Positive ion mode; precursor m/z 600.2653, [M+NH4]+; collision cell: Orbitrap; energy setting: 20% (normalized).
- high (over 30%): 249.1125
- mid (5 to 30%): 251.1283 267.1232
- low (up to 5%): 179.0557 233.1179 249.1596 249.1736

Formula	C28H38O13
Smiles	COc1cc(C2c3c(cc(OC)c(O)c3OC)CC(COC3OC(CO)C(O)C(O)C3O)C2CO)cc(OC)c1O
